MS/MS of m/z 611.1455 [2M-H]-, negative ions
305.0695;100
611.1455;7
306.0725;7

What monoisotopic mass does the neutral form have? 306.0771. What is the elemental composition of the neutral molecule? C15H15ClN2O3. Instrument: Bruker timsTOF Pro 2. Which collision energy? 20 eV. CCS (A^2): 231.5.
